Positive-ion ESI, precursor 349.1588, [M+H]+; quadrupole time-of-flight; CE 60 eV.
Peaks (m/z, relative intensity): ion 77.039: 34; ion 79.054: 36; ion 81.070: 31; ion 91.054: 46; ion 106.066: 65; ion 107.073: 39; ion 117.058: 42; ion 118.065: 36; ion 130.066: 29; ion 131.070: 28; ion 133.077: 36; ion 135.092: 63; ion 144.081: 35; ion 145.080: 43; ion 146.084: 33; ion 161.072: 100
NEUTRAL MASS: 348.1508
PRECURSOR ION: C18H25N2O3S+
FRAGMENTS: 161.072 C9H9N2O+; 135.092 C8H11N2+; 117.058 C8H7N+; 106.066 C7H8N+; 91.054 C7H7+
DIAGNOSTIC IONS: 77.039 = phenyl
FORMULA: C18H24N2O3S
RDBE: 8
GROUPS: amide; aniline nitrogen; sulfonamide; benzene ring
SMILES: Cc1ccc(NC(=O)CC2=CCCCC2)cc1N1CCCS1(=O)=O
